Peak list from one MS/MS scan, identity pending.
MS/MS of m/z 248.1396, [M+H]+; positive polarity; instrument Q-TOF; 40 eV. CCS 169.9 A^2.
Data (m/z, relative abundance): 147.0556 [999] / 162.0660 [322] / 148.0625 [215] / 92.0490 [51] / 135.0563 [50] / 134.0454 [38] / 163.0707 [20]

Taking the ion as [M+H]+, the neutral mass is 248.1396 - 1.0073 = 247.1323 Da.
6 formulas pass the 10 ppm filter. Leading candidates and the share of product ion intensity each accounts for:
C13H17N3O2 +1.0 ppm, 97%
C8H18ClN7 +4.5 ppm, 62%
C11H22NO3P -5.7 ppm, 62%
Highest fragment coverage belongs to C13H17N3O2, which deviates by +1.0 ppm and has RDBE 7.
Can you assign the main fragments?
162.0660 C8H8N3O+, loss of C5H10O
147.0556 C8H7N2O+, loss of C5H11NO
135.0563 C7H7N2O+, loss of C6H11NO
Bond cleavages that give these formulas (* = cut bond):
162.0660 *NCc1ccc2[nH]c(=O)[nH]c2c1
147.0556 *Cc1ccc2[nH]c(=O)[nH]c2c1
135.0563 *c1ccc2[nH]c(=O)[nH]c2c1
Annotation: CC(C)(C)C(=O)NCc1ccc2[nH]c(=O)[nH]c2c1, C13H17N3O2
